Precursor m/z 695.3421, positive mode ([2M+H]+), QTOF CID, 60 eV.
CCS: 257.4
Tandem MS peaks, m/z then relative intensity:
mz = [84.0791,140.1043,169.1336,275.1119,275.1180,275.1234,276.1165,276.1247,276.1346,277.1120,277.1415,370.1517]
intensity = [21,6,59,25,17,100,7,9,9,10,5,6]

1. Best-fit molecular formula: C18H25N3O2S
2. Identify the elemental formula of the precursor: C36H51N6O4S2+
3. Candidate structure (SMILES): c1ccc2c(c1)N(C(=O)CNC1(C(=O)NCC)CCCC1)CCS2
